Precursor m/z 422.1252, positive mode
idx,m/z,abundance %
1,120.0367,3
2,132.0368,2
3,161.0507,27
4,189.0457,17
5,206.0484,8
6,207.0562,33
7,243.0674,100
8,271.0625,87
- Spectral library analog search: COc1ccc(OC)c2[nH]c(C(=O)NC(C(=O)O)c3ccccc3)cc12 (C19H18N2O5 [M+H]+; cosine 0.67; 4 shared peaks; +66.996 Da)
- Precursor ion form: [M+H]+
- Proposed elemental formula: C21H16FN5O4
- What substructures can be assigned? amide, benzene ring, pyrazole, aryl fluoride
- Can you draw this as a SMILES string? O=C(Cn1ncn2nc(-c3ccc(F)cc3)cc2c1=O)Nc1ccc2c(c1)OCCO2
- MS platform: Orbitrap ID-X
- Which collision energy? merged NCE 15/20/60
